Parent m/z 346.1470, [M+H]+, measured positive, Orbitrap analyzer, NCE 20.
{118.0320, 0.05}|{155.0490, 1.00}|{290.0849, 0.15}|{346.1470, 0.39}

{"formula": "C19H23NO3S", "precursor_ion": "C19H24NO3S+", "fragments": "290.0849 C15H16NO3S+, 155.0490 C11H7O+, 118.0320 C4H8NOS+", "rdbe": "9", "smiles": "CC(C)(C)S(=O)(=O)C1CCN(C(=O)c2ccc3ccccc3c2)C1"}
